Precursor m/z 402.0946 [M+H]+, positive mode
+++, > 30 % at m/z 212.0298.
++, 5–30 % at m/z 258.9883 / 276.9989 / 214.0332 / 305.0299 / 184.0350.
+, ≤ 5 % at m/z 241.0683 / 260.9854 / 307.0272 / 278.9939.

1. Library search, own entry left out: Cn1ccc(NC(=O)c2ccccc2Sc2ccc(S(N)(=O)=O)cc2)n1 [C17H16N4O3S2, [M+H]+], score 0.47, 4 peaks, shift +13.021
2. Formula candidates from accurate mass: C19H19N3O3S2 (+1.3 ppm), C9H23ClF2N5O4PS (+2.1 ppm), C19H19F4NS2 (-5.4 ppm), C19H16FN3O4S (+6.9 ppm), C22H13ClFN5 (+7.4 ppm); 183 CHNOPSFCl formulas within 10 ppm
3. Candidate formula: C19H19N3O3S2
4. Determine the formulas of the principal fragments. 305.0299 C15H13O3S2+, 276.9989 C13H9O3S2+, 258.9883 C13H7O2S2+, 184.0350 C12H8S+
5. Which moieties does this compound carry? amide; sulfone; benzene ring; pyrazole
6. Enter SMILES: CCS(=O)(=O)c1ccc(Sc2ccccc2C(=O)Nc2cnn(C)c2)cc1
7. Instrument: Bruker timsTOF Pro 2
8. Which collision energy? 40 eV
9. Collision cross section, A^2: 181.6
